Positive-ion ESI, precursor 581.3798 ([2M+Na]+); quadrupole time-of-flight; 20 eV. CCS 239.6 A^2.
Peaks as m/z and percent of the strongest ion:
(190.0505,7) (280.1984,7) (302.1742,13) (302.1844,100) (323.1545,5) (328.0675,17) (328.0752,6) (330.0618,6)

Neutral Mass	279.1947
Formula	C15H25N3O2
Fragments	302.1844 C15H25N3NaO2+
